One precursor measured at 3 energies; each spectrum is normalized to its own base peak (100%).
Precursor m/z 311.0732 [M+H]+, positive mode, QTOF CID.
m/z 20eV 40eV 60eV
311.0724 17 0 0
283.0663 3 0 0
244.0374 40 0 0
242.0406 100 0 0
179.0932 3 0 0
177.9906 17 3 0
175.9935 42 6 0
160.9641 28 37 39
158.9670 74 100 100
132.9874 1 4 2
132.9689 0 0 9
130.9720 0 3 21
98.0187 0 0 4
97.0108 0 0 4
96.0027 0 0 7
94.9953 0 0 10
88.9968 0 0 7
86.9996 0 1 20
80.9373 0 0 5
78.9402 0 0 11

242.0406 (C11H13ClNOS+) rules the low-energy spectrum, and 158.9670 (C6H4ClOS+) rules the high-energy one.
FRAGMENTS	242.0406 C11H13ClNOS+; 175.9935 C6H7ClNOS+; 158.9670 C6H4ClOS+; 130.9720 C5H4ClS+; 94.9953 C5H3S+
FORMULA	C13H15ClN4OS
SMILES	s1cc(C)c(Cl)c1C(=O)NC1CC(Cn2ccnn2)C1
